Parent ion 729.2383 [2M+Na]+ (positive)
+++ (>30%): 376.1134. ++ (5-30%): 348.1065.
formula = C16H15N7O3
fragments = 376.1134 C16H15N7NaO3+
instrument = Bruker timsTOF Pro 2
collision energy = stepped 20/40/60 eV
ccs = 241.5
